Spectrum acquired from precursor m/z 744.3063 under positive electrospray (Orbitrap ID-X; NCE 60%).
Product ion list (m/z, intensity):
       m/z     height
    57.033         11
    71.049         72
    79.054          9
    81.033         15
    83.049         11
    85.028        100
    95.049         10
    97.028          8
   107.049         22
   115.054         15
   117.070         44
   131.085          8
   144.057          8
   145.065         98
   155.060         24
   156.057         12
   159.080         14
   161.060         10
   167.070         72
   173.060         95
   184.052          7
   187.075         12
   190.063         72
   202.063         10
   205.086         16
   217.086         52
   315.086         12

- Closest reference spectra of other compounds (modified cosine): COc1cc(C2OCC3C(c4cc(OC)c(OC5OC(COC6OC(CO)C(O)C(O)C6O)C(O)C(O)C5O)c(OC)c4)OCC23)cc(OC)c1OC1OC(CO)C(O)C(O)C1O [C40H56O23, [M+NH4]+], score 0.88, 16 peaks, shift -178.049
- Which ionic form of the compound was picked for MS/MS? [M+NH4]+
- Anyone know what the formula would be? C34H46O17
- What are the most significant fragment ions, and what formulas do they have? 173.060 C11H9O2+, 145.065 C10H9O+, 85.028 C4H5O2+
- Class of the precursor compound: Lignans, neolignans and related compounds > Lignan glycosides
- Present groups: phenol, alcohol, methoxy, glycoside, benzene ring
- SMILES: COc1cc(C2OCC3C(c4cc(OC)c(OC5OC(CO)C(O)C(O)C5OC5OC(C)C(O)C(O)C5O)c(OC)c4)OCC23)cc(OC)c1O
